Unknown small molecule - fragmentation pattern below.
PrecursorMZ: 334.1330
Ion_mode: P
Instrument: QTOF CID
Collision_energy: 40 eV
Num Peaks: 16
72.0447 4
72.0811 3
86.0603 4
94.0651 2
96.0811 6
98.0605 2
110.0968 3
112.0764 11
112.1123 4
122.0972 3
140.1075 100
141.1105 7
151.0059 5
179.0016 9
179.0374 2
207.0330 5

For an [M+H]+ ion, the uncharged species has mass 334.1330 - 1.0073 = 333.1257 Da.
Exam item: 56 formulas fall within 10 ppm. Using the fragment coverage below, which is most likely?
C12H17F2N5O4 +2.6 ppm, 92%
C14H23NO6S +3.3 ppm, 96%
C17H20ClN3O2 +4.0 ppm, 96%
C16H20N3O3P +4.5 ppm, 96%
C15H16FN5O3 +6.0 ppm, 96%
Although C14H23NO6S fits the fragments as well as C17H20ClN3O2 does, the formula is C17H20ClN3O2 (+4.0 ppm, RDBE 9).
Peak-by-peak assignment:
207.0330 C10H8ClN2O+, loss of C7H13NO
179.0016 C8H4ClN2O+, loss of C9H17NO
151.0059 C7H4ClN2+, loss of C10H17NO2
140.1075 C8H14NO+, loss of C9H7ClN2O
112.0764 C6H10NO+, loss of C11H11ClN2O
96.0811 C6H10N+, loss of C11H11ClN2O2
72.0447 C3H6NO+, loss of C14H15ClN2O
Suggested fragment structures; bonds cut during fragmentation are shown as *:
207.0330 *CCC(=O)Nc1ccc(C#N)c(Cl)c1
179.0016 *C(=O)Nc1ccc(C#N)c(Cl)c1
151.0059 *Nc1ccc(C#N)c(Cl)c1
140.1075 *CN1CCOCC2(CC2)C1
Best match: N-(3-chloro-4-cyanophenyl)-3-{5-oxa-8-azaspiro[2.6]nonan-8-yl}propanamide (C17H20ClN3O2), SMILES N#Cc1ccc(NC(=O)CCN2CCOCC3(CC3)C2)cc1Cl
